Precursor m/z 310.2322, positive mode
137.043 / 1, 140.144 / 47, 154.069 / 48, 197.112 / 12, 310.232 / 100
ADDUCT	[M+H]+
NEUTRAL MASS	309.2239
CANDIDATE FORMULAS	C14H32FN3OS (-0.3 ppm), C17H31N3S (+3.4 ppm), C9H27N9O3 (+4.0 ppm), C16H30F3NO (-9.8 ppm); 11 CHNOPSFCl formulas within 10 ppm
FORMULA	C17H31N3S
SMILES	CC1(C)CC(NCc2cnc(C(C)(C)C)s2)CC(C)(C)N1
INSTRUMENT	Bruker timsTOF Pro 2
COLLISION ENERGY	20 eV
CCS	182.6
